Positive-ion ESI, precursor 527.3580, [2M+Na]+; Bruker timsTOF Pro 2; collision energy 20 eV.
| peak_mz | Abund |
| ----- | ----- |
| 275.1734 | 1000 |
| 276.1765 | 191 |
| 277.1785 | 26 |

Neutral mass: 252.1838. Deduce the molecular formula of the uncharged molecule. C14H24N2O2. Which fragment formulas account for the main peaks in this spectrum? 275.1734 C14H24N2NaO2+.
